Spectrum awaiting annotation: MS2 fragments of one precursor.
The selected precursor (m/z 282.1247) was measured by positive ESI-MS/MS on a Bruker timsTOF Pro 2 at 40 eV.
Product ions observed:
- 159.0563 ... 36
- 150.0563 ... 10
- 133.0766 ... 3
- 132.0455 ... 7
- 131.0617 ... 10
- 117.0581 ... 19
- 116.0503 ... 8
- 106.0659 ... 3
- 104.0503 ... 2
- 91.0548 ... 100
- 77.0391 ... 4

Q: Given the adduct [M+H]+, what is the neutral mass? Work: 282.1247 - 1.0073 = 281.1174 Da.
Accurate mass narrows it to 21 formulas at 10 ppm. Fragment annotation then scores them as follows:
C13H16FN3O3 -0.5 ppm, 100%
C7H17FN7O2P +3.2 ppm, 99%
C16H15N3O2 +3.5 ppm, 100%
C13H19N3O2S -8.4 ppm, 100%
Candidate C16H15N3O2 preferred (+3.5 ppm, RDBE 11); candidates such as C13H16FN3O3 achieve the same coverage only with more heteroatom kinds.
Fragments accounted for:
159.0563 C9H7N2O+, loss of C7H9NO
131.0617 C8H7N2+, loss of C8H9NO2
106.0659 C7H8N+, loss of C9H8N2O2
91.0548 C7H7+, loss of C9H9N3O2; benzyl/tropylium
77.0391 C6H5+, loss of C10H11N3O2; phenyl
Fragment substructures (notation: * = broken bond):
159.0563 *c1nc(Cc2ccccc2)no1
91.0548 *Cc1ccccc1
77.0391 *c1ccccc1
Identified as 3-(3-benzyl-1,2,4-oxadiazol-5-yl)-4,5,6,7-tetrahydro-1,2-benzoxazole (C16H15N3O2); SMILES: c1ccc(Cc2noc(-c3noc4c3CCCC4)n2)cc1
